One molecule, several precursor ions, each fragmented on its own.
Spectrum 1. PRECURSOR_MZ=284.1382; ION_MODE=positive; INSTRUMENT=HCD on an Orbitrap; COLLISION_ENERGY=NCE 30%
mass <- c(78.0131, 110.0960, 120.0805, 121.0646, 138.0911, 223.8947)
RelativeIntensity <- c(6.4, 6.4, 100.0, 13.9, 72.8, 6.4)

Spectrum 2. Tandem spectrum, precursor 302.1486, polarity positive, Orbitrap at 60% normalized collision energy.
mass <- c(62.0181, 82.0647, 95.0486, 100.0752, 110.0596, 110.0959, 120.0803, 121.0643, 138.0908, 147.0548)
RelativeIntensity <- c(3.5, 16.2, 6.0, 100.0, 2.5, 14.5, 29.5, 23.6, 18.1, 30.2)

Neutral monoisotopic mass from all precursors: 301.1415 from 284.1382 as [M+H-H2O]+; 301.1413 from 302.1486 as [M+H]+.
Elemental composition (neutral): C16H19N3O3
What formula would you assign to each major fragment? from the [M+H-H2O]+ precursor, 138.0911 C8H12NO+; 121.0646 C8H9O+; 120.0805 C8H10N+; 110.0960 C7H12N+
Name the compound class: Diazanaphthalenes
Give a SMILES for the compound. O=C(CC1NCCCC1O)Cn1cnc2ccccc2c1=O
Chemical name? Febrifugine
